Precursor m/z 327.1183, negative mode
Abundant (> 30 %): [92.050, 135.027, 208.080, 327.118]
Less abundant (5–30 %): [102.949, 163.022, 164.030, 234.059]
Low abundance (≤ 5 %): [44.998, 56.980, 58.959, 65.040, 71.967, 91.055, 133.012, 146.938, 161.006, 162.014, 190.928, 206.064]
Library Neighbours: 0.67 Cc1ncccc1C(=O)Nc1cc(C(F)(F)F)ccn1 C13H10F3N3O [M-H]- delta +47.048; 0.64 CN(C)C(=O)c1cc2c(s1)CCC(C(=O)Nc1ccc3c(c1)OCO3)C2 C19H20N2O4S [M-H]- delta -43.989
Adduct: [M-H]-
Formula: C18H20N2O2S
Name: N2,N2-DIMETHYL-N5-PHENYL-4,5,6,7-TETRAHYDRO-1-BENZOTHIOPHENE-2,5-DICARBOXAMIDE
Smiles: CN(C)C(=O)c1cc2c(s1)CCC(C(=O)Nc1ccccc1)C2
Instrument: Orbitrap ID-X, MSn scans merged into one pseudo-MS2
Collision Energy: NCE 20/40/45/60 merged
